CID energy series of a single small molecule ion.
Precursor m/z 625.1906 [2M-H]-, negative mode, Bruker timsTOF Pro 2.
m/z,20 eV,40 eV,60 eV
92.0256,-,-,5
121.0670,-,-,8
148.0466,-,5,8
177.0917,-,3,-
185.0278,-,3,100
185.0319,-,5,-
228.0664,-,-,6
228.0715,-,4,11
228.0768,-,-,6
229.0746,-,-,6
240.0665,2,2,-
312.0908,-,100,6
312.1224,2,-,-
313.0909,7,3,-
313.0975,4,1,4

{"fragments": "312.0908 C14H18NO5S-, 185.0278 C8H9O3S-", "formula": "C14H19NO5S", "smiles": "CCOc1cccc(S(=O)(=O)N(CC)C2(C(=O)O)CC2)c1"}
